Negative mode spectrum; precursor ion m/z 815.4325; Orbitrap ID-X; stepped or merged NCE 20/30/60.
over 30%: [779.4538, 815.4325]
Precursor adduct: [M+Cl]-
Provide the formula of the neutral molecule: C42H68O13
Classification: Lipids and lipid-like molecules > Prenol lipids > Terpene glycosides
SMILES: CC1OC(OC2CCC3(C)C(CCC4(C)C3C=CC35OCC6(CCC(C)(C)CC63)C(O)CC45C)C2(C)CO)C(O)C(OC2OC(CO)C(O)C(O)C2O)C1O
